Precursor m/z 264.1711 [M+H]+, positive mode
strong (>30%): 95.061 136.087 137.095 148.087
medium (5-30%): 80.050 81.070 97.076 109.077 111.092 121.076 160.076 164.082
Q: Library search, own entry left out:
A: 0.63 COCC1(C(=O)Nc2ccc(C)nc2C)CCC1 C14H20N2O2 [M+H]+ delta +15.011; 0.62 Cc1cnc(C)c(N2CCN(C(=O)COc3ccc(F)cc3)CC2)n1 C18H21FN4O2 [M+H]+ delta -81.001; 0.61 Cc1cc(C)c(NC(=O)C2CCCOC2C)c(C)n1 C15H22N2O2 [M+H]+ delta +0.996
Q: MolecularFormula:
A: C14H21N3O2
Q: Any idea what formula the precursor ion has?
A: C14H22N3O2+
Q: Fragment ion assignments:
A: 164.082 C8H10N3O+, 148.087 C8H10N3+, 136.087 C7H10N3+, 121.076 C7H9N2+, 109.077 C6H9N2+, 95.061 C5H7N2+, 81.070 C6H9+, 80.050 C5H6N+
Q: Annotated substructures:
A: amide, alcohol, pyrimidine
Q: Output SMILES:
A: c1(CNC(=O)C(C)(O)C2CCC2)cc(C)nc(C)n1
Q: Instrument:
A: Bruker timsTOF Pro 2
Q: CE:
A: 40 eV
Q: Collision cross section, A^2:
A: 166.8
